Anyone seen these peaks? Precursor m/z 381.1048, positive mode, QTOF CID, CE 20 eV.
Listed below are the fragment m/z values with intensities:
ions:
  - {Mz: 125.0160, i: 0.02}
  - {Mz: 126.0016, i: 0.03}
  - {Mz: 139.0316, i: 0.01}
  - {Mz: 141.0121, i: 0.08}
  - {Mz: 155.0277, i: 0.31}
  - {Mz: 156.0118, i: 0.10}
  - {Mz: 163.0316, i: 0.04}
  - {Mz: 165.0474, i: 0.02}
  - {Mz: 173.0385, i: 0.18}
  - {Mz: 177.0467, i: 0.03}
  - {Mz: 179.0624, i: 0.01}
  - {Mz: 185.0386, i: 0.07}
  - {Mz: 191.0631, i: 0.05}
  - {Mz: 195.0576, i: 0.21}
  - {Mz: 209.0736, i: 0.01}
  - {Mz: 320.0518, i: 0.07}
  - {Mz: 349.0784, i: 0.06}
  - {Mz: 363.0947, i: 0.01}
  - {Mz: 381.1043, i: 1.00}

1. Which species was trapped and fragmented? [M+H]+
2. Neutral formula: C18H21ClN2O3S
3. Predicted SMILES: c1sc(COC)nc1C(=O)NCC1(c2cccc(Cl)c2)CCOCC1
4. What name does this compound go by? N-{[4-(3-chlorophenyl)oxan-4-yl]methyl}-2-(methoxymethyl)-1,3-thiazole-4-carboxamide
